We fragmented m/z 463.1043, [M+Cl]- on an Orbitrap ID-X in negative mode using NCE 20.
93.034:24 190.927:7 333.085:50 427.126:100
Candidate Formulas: C23H19F3N2O3 (+0.3 ppm), C21H16N8O3 (+0.8 ppm), C10H27ClF2N8O2S2 (-1.4 ppm), C18H20ClF3N6O (+2.3 ppm); 115 CHNOPSFCl formulas within 5 ppm
Formula: C23H19F3N2O3
Precursor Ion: C23H19ClF3N2O3-
Fragments: 427.126 C23H18F3N2O3-, 93.034 C6H5O-
Neutral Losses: ClH (hydrogen chloride) to 427.126
Smiles: O=C(NCCOc1ccccc1)c1ccccc1NC(=O)c1ccccc1C(F)(F)F
